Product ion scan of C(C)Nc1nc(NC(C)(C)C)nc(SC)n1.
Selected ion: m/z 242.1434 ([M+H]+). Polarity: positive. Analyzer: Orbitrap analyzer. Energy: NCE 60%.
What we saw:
abundant: 186.081 [C6H12N5S+], 138.077 [C5H8N5+], 116.028, 96.056, 91.032, 71.060, 68.024, 43.029 | less abundant: 158.050 [C4H8N5S+], 144.059, 113.082, 110.046, 85.051, 74.006, 57.070 [C4H9+] | low abundance: 102.037
